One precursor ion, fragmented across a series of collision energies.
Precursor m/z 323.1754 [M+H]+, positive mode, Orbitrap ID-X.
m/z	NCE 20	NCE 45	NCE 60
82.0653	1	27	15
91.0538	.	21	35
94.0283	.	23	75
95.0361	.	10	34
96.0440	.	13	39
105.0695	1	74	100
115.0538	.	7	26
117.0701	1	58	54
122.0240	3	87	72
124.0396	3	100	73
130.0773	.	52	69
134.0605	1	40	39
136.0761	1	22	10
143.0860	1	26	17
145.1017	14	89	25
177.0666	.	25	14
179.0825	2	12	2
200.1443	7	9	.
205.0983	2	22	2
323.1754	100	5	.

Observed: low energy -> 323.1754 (C20H23N2O2+) base peak; high energy -> 105.0695 (C8H9+) base peak.
formula: C20H22N2O2
smiles: N(C(=O)c1cncc(O)c1)(C1CC1)C1CC(c2ccccc2C)C1
name: N-cyclopropyl-5-hydroxy-N-[3-(2-methylphenyl)cyclobutyl]pyridine-3-carboxamide
